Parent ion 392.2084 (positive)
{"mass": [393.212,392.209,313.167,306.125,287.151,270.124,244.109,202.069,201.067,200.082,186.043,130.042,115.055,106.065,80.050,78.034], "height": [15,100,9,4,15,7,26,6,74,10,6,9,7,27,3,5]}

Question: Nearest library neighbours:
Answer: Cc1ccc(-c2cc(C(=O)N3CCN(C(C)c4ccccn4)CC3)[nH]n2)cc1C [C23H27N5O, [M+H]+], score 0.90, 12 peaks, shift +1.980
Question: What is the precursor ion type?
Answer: [M+H]+
Question: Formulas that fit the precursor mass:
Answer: C22H25N5O2 (+0.8 ppm), C18H33NO6S (-4.4 ppm), C13H28F3N5O5 (-8.0 ppm); 64 CHNOPSFCl formulas within 10 ppm
Question: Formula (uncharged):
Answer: C22H25N5O2
Question: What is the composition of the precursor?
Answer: C22H26N5O2+
Question: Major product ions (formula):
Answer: 287.151 C15H19N4O2+; 244.109 C13H14N3O2+; 201.067 C11H9N2O2+; 200.082 C11H10N3O+; 106.065 C7H8N+
Question: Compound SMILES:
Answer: COc1ccccc1-c1cc(C(=O)N2CCN(C(C)c3ccccn3)CC2)[nH]n1
Question: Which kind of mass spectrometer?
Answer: Bruker timsTOF Pro 2
Question: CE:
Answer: stepped 20/40/60 eV
Question: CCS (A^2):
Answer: 204.2
